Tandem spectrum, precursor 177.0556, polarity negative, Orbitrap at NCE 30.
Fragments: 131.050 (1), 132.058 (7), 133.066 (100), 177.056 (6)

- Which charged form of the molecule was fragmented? [M-H]-
- Chemical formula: C10H10O3
- Functional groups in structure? lactone; phenol; benzene ring
- 2D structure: CCC1OC(=O)c2cc(O)ccc21
- Proper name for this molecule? 3-ethyl-6-hydroxyphthalide
